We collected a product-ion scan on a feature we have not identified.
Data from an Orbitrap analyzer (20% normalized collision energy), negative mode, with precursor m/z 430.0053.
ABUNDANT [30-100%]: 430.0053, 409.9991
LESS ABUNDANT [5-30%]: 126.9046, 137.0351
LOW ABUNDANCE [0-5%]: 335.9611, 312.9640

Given [M-H]-, one obtains M = 430.0053 + 1.0073 = 431.0126 Da.
Allowing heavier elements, C15H15FIN3O3 fits at -3.8 ppm (RDBE 9).
Explained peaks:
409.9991 C15H13IN3O3-, loss of hydrogen fluoride (FH)
335.9611 C12H7IN3O-, loss of C3H7FO2
312.9640 C11H7FIN2-, loss of C4H7NO3
126.9046 I-, loss of C15H14FN3O3; iodide
Matched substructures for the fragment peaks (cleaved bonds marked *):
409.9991 *c1cc(I)ccc1Nc1cnccc1C(=O)NCC(O)CO
335.9611 *NC(=O)c1ccncc1Nc1ccc(I)cc1*
312.9640 *c1ccncc1Nc1ccc(I)cc1F
Confirmed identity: Pimasertib, C15H15FIN3O3, O=C(NCC(O)CO)c1ccncc1Nc1ccc(I)cc1F
What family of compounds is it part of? Organoheterocyclic compounds > Pyridines and derivatives > Pyridinecarboxylic acids and derivatives
